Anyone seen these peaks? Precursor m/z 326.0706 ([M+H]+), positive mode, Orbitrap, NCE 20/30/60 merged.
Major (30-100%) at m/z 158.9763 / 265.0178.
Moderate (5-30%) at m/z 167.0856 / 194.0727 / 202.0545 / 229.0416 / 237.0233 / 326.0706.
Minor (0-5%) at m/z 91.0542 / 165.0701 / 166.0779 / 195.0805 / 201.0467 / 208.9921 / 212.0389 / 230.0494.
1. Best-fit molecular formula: C16H17Cl2NO2
2. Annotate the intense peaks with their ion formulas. 265.0178 C14H11Cl2O+; 237.0233 C13H11Cl2+; 229.0416 C14H10ClO+; 202.0545 C13H11Cl+; 201.0467 C13H10Cl+; 158.9763 C7H5Cl2+
3. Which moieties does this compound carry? alcohol; secondary amine; benzene ring; aryl chloride
4. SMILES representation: OCCNCc1cccc(OCc2ccc(Cl)cc2Cl)c1
5. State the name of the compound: 2-({3-[(2,4-dichlorobenzyl)oxy]benzyl}amino)ethanol
